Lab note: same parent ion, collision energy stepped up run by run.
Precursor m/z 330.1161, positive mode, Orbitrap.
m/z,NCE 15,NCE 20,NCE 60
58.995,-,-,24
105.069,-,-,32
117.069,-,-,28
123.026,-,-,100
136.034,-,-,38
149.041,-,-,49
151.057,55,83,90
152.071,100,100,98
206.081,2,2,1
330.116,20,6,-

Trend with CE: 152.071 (C8H10NO2+) dominant early, 123.026 (C7H7S+) dominant late.
1. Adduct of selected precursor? [M+H]+
2. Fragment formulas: 152.071 C8H10NO2+; 151.057 C9H11S+; 149.041 C9H9S+; 136.034 C8H8S+; 123.026 C7H7S+; 58.995 C2H3S+
3. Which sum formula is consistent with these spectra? C18H19NO3S
4. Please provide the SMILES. Cc1ccc(SC(C)C(=O)Nc2ccc3c(c2)OCCO3)cc1
